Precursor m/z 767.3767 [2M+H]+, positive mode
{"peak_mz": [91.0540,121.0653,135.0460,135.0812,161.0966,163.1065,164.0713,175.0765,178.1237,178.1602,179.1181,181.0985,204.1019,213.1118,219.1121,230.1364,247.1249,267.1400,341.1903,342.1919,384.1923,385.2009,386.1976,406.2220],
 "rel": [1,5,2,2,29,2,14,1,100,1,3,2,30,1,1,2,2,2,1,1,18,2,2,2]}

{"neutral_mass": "383.1845", "formula": "C21H25N3O4", "precursor_ion": "C42H51N6O8+", "fragments": "384.1923 C21H26N3O4+; 204.1019 C12H14NO2+; 179.1181 C10H15N2O+; 178.1237 C11H16NO+; 164.0713 C9H10NO2+; 161.0966 C11H13O+; 121.0653 C8H9O+", "smiles": "COc1ccccc1C1CCN(C(=O)NCc2cccc(OCC(N)=O)c2)C1", "name": "N-{[3-(carbamoylmethoxy)phenyl]methyl}-3-(2-methoxyphenyl)pyrrolidine-1-carboxamide", "instrument": "Bruker timsTOF Pro 2", "collision_energy": "60 eV", "ccs": "262.8"}
